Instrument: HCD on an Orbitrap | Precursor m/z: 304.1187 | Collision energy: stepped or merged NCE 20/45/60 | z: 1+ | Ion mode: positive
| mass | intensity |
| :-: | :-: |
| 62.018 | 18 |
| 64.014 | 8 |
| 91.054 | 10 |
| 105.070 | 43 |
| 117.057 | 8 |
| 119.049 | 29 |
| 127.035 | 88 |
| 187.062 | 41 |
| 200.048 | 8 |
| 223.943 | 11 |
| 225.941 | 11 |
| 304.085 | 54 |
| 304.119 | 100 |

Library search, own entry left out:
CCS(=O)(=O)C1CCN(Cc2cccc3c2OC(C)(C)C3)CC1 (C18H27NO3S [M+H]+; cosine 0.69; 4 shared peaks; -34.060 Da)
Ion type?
[M+H]+
What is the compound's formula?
C17H13N5O
Peak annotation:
91.054 C7H7+
What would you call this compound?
5-[5-(4-METHYLPHENYL)-1,2,4-OXADIAZOL-3-YL]-2-(1H-PYRAZOL-1-YL)PYRIDINE
Resolved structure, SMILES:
Cc1ccc(-c2nc(-c3ccc(-n4cccn4)nc3)no2)cc1
